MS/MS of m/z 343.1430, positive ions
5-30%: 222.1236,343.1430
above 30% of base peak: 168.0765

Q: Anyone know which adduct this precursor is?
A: [M+H]+
Q: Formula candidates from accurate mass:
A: C14H22N4O4S (-1.3 ppm), C15H23N2O5P (+3.7 ppm), C14H25ClF2N2OS (+3.8 ppm); 32 CHNOPSFCl formulas within 5 ppm
Q: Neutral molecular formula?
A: C14H22N4O4S
Q: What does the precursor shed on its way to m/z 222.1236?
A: C3H7NO2S
Q: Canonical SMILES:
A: Cn1cc(N2CCC(NS(=O)(=O)C3CC3)CC2)c(=O)n(C)c1=O
Q: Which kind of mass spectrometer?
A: Orbitrap ID-X
Q: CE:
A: NCE 30
